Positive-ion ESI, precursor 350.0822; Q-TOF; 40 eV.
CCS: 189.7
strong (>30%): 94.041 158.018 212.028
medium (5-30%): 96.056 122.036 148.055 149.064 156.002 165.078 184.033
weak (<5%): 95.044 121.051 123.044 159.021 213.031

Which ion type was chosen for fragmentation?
[M+H]+
What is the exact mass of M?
349.0742
Formula:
C15H13ClFN5O2
Main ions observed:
212.028 C10H8ClFNO+; 184.033 C9H8ClFN+; 158.018 C7H6ClFN+
Identify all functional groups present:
amide; lactam; benzene ring; aryl fluoride; aryl chloride
Compound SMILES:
c1cnc(N)c(C(=O)NC2CCN(c3ccc(Cl)c(F)c3)C2=O)n1
